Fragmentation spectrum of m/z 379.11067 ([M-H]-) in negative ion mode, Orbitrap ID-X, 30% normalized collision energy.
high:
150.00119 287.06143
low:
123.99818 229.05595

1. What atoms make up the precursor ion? C21H19N2O3S-
2. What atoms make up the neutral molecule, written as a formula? C21H20N2O3S
3. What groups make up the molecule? amide, methoxy, thioether, benzene ring, pyridine
4. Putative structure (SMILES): COc1ccc(OCC(=O)Nc2ccc(SCc3cccnc3)cc2)cc1
